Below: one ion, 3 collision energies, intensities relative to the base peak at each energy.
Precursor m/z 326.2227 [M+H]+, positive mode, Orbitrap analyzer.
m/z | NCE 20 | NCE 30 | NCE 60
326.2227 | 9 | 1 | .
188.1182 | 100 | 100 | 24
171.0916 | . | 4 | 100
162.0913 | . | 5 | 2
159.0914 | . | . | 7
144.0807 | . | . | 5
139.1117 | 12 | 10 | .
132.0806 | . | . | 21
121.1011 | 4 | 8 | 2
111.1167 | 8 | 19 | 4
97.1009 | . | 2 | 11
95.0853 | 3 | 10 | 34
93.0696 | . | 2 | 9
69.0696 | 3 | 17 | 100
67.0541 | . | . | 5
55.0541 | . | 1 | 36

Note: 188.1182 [C11H14N3+] is the top peak at low CE, replaced by 171.0916 [C11H11N2+] once the energy is high.
FORMULA	C20H27N3O
SMILES	CC1CCCCC1CC(=O)N1CCC(C#N)(c2ccccn2)CC1
